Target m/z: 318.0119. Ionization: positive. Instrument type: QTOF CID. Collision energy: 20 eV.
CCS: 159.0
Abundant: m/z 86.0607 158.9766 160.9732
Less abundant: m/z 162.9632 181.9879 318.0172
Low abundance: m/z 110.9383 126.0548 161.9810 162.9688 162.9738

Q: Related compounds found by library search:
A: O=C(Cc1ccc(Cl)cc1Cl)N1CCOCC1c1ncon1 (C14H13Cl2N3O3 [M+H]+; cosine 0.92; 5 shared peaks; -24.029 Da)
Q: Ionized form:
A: [M+H-NH3]+
Q: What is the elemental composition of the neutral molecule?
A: C13H16Cl2N2O2S
Q: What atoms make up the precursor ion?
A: C13H14Cl2NO2S+
Q: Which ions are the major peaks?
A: 158.9766 C7H5Cl2+, 86.0607 C4H8NO+
Q: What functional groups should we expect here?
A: amide; thioether; benzene ring; aryl chloride
Q: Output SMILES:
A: C(CCNC(=O)CSCc1ccc(Cl)cc1Cl)C(N)=O
